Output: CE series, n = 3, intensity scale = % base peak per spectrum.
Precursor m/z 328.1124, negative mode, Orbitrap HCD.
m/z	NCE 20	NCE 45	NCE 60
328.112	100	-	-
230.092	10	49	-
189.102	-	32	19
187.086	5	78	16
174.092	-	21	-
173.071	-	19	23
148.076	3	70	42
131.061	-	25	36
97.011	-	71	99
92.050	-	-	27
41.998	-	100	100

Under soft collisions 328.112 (C17H18N3O2S-) leads; under hard collisions 41.998 (CNO-) leads.
Adduct: [M-H]-
Fragments: 230.092 C12H12N3O2-; 189.102 C11H13N2O-; 187.086 C11H11N2O-; 174.092 C11H12NO-; 173.071 C10H9N2O-; 148.076 C9H10NO-; 131.061 C8H7N2-; 97.011 C5H5S-
Formula: C17H19N3O2S
Smiles: CCC(=O)Nc1ccc(C(C)=NNC(=O)c2ccc(C)s2)cc1
